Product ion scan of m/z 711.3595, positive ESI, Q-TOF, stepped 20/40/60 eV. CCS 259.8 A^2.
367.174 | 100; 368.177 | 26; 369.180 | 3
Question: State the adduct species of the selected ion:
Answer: [2M+Na]+
Question: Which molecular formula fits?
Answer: C18H24N4O3
Question: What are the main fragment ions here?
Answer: 367.174 C18H24N4NaO3+
Question: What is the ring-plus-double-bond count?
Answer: 9
